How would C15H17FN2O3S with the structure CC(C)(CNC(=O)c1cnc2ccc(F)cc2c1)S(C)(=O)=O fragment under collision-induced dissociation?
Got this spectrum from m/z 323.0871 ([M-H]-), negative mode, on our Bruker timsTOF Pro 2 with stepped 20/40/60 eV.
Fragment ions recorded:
63.963 (34, O2S-), 78.986 (100, CH3O2S-), 146.042 (7, C9H5FN-), 243.094 (6, C14H12FN2O-), 323.087 (53, C15H16FN2O3S-)
Ion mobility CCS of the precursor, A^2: 175.5
